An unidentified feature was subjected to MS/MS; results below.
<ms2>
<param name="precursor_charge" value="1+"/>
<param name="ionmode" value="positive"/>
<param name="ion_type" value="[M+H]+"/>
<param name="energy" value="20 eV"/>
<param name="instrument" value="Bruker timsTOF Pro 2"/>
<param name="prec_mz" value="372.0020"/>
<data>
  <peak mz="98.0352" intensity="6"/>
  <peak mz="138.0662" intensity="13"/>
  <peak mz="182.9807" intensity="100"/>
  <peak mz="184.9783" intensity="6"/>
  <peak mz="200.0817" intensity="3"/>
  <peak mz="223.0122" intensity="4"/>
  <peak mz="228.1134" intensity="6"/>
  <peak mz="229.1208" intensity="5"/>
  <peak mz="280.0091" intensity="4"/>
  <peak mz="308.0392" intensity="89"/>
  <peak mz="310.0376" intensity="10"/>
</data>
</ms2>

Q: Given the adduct [M+H]+, what is the neutral mass? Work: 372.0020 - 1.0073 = 370.9947 Da.
Elemental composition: C13H14BrN3O3S, +2.2 ppm, RDBE 8.
Explaining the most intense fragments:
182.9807 C8H8Br+, loss of C5H7N3O3S
98.0352 C3H4N3O+, loss of C10H11BrO2S
The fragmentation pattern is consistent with S(=O)(=O)(Cc1ccc(Br)cc1C)c1n[nH]c(=O)n1CC=C, formula C13H14BrN3O3S.
